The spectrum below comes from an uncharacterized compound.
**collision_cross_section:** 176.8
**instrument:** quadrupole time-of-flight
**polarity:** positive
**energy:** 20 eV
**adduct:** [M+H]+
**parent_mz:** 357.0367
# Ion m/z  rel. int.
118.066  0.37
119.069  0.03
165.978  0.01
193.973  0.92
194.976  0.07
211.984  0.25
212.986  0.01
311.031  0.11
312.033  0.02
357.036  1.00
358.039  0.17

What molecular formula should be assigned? C17H12N2O3S2
Structure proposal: O=C(O)C1CN(C(=O)c2csc(-c3ccsc3)n2)c2ccccc21
